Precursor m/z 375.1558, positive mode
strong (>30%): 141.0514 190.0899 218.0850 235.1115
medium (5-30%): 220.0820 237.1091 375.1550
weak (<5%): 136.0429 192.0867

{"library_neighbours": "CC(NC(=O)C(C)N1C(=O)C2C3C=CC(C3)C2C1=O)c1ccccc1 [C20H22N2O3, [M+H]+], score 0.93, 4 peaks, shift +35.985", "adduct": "[M+H]+", "neutral_mass": "374.1476", "formula": "C17H24F2N2O3S", "smiles": "CCCS(=O)(=O)N1CCCC(C(=O)NC(C)c2ccc(F)c(F)c2)C1", "instrument": "Bruker timsTOF Pro 2", "collision_energy": "20 eV", "ccs": "184.5"}
